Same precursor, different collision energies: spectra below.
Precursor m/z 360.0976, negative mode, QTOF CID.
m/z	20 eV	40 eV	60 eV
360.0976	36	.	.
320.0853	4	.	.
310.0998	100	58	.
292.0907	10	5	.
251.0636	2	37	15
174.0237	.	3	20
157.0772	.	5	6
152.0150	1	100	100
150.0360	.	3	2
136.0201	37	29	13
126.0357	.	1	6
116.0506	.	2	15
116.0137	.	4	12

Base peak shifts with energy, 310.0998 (C17H13FN3O2-) first, then 152.0150 (C7H3FNO2-) at the top of the ramp.
adduct: [M-H]-
fragments: 310.0998 C17H13FN3O2-; 251.0636 C12H9F2N2O2-; 152.0150 C7H3FNO2-; 136.0201 C7H3FNO-; 116.0137 C7H2NO-
formula: C18H14F3N3O2
smiles: Cc1nn(-c2ccccc2)cc1C(=O)Nc1ccc(F)cc1OC(F)F
